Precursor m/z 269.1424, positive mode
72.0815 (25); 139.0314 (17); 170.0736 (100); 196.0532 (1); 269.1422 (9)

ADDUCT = [M+H]+
CANDIDATE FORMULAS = C12H20N4OS (-2.5 ppm), C14H21ClN2O (+3.3 ppm), C12H25FOS2 (+7.6 ppm), C17H17FN2 (-9.1 ppm), C11H25ClN2OS (-9.3 ppm); 17 CHNOPSFCl formulas within 10 ppm
FORMULA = C14H21ClN2O
FRAGMENTS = 170.0736 C9H13ClN+, 139.0314 C8H8Cl+, 72.0815 C4H10N+
SMILES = CC(C)C(N)C(=O)N(C)CCc1ccc(Cl)cc1
INSTRUMENT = Bruker timsTOF Pro 2
COLLISION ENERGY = 20 eV
